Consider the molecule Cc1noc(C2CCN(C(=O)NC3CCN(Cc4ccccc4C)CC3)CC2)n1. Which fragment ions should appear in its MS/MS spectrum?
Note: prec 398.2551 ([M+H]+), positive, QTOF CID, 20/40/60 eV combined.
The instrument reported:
masses: [105.070, 231.150, 398.256, 77.039, 79.055, 103.055, 168.114]
heights: [1.00, 0.86, 0.29, 0.05, 0.04, 0.04, 0.03]
ion: ["C8H9+", "C14H19N2O+", "C22H32N5O2+", "C6H5+", "C6H7+", "C8H7+", "C8H14N3O+"]
Ion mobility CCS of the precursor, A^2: 199.0
